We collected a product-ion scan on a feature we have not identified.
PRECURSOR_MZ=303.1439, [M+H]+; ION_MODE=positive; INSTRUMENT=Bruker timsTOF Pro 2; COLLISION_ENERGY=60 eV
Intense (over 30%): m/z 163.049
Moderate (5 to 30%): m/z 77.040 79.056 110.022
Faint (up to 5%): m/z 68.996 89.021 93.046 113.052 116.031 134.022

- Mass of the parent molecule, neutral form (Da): 302.1354
- Top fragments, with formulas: 163.049 C6H6F3N2+; 116.031 C5H4F2N+
- m/z 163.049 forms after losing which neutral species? C7H12N2O
- State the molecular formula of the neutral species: C13H17F3N4O
- Unsaturation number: 6
- Structure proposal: Cn1nc(CNC(=O)C2CC(N)C3CC23)cc1C(F)(F)F
